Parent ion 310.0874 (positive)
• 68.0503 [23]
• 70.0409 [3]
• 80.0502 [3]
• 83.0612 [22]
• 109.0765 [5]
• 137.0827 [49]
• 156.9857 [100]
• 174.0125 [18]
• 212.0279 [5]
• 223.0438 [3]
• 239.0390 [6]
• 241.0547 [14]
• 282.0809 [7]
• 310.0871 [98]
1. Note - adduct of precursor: [M+H]+
2. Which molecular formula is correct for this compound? C13H13ClFN5O
3. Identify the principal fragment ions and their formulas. 156.9857 C7H3ClFO+, 137.0827 C6H9N4+, 68.0503 C4H6N+
4. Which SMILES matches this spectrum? O=C(NC1CNCC1n1ccnn1)c1ccc(F)cc1Cl
5. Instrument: Bruker timsTOF Pro 2
6. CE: 20 eV
7. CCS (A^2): 167.0
